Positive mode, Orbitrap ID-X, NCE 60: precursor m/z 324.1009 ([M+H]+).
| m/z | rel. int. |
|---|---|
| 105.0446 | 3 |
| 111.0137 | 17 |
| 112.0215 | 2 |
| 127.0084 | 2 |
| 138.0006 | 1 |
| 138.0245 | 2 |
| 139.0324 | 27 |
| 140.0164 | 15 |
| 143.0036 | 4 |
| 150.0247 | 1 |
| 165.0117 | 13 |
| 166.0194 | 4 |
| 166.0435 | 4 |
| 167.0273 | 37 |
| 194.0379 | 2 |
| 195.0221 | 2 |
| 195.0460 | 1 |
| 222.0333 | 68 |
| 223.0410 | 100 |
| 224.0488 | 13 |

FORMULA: C14H17N3O4S
FRAGMENTS: 224.0488 C9H10N3O2S+; 222.0333 C9H8N3O2S+; 166.0435 C7H8N3S+
SMILES: CCC(Sc1ccnc2c1c(=O)n(C)c(=O)n2C)C(=O)OC
